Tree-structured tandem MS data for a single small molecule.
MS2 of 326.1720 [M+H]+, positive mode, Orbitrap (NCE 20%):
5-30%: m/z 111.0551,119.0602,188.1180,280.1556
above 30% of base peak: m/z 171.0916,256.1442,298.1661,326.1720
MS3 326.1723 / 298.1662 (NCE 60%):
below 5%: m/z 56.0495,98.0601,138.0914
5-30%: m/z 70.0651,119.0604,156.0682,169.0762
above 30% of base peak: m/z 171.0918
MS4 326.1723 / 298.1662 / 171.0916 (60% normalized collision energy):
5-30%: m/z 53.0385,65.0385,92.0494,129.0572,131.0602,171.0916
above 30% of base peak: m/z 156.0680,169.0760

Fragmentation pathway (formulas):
C16H20N7O+, minus N2 gives C16H20N5O+, minus C5H9N3O gives C11H11N2+
formula: C16H19N7O
smiles: C1(c2nc3ccccc3[nH]2)CCCN1C(=O)CCCn1cnnn1
